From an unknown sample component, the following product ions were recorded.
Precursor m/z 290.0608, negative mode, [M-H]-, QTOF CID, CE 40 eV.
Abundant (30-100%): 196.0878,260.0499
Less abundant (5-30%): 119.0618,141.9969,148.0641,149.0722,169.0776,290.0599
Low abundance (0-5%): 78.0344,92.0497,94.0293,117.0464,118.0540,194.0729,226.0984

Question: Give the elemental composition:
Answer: C13H13N3O3S
Question: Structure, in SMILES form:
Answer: O=S(=O)(Nc1cnc2c(c1)COCC2)c1cccnc1
